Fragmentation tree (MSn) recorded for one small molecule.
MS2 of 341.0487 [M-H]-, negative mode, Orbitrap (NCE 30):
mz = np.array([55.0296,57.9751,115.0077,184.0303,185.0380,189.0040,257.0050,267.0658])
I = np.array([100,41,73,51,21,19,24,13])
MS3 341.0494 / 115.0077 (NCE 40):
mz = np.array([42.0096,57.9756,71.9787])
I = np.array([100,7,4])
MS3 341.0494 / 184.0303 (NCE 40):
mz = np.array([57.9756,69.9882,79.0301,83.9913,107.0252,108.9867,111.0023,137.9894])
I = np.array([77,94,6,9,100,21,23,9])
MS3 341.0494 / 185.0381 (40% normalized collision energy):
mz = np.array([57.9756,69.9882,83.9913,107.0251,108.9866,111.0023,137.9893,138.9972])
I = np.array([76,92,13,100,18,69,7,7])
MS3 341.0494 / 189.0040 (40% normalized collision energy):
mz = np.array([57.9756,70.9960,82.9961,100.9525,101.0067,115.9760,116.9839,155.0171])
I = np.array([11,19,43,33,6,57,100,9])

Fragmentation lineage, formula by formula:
C11H13N6O3S2-, minus C9H10N2O3S gives C2H3N4S-
C11H13N6O3S2-, minus C4H4N4OS gives C7H9N2O2S-
Question: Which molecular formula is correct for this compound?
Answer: C11H14N6O3S2
Question: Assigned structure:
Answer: CCOC(=O)c1sc(NC(=O)CSc2nnnn2C)nc1C
